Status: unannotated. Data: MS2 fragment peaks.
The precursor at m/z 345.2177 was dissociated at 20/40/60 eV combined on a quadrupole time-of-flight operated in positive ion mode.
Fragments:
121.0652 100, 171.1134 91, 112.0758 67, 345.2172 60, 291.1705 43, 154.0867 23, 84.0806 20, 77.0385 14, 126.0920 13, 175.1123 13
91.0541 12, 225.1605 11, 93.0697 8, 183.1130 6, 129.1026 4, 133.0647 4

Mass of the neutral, [M+H]+ basis: 345.2177 - 1.0073 = 344.2104 Da
For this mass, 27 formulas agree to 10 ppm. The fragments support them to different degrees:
C13H28N8OS -0.7 ppm, 100%
C20H28N2O3 +1.3 ppm, 100%
C14H29N6O2P +4.2 ppm, 100%
Candidate C20H28N2O3 preferred (+1.3 ppm, RDBE 8); candidates such as C13H28N8OS achieve the same coverage only with more heteroatom kinds.
Product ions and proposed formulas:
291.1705 C16H23N2O3+, loss of C4H6
171.1134 C8H15N2O2+, loss of C12H14O
154.0867 C8H12NO2+, loss of C12H17NO
121.0652 C8H9O+, loss of C12H20N2O2
112.0758 C6H10NO+, loss of C14H19NO2
Formula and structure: C20H28N2O3; CC(=O)N1CCC(C(=O)NCc2ccc(C)cc2OCC2CC2)CC1
